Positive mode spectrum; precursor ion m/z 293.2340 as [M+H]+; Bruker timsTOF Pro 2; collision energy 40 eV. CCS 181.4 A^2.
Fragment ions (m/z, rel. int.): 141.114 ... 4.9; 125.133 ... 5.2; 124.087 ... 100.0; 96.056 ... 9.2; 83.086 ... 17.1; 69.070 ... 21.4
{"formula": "C16H28N4O", "smiles": "CC1CC(C(=O)NCCCc2ncn(C)n2)CC(C)(C)C1", "name": "3,3,5-trimethyl-N-[3-(1-methyl-1H-1,2,4-triazol-3-yl)propyl]cyclohexane-1-carboxamide"}
